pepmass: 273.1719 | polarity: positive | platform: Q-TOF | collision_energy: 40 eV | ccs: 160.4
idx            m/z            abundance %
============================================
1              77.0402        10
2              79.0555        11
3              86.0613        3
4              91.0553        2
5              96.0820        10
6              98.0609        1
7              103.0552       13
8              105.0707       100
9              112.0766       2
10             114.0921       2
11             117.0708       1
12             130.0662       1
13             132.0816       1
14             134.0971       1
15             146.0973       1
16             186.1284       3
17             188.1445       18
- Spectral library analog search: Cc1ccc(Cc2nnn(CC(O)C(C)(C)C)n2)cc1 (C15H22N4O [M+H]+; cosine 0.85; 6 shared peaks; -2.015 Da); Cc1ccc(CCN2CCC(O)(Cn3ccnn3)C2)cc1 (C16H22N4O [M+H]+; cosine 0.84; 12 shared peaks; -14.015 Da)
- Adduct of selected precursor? [M+H]+
- Formulas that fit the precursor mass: C7H22ClFN8 (+2.3 ppm), C15H20N4O (+3.4 ppm), C15H28S2 (+5.1 ppm), C10H20F4N4 (+8.1 ppm), C12H24N4OS (-9.0 ppm); 11 CHNOPSFCl formulas within 10 ppm
- Anyone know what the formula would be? C15H20N4O
- Connectivity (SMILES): OC1(Cn2ccnn2)CCN(CCc2ccccc2)C1
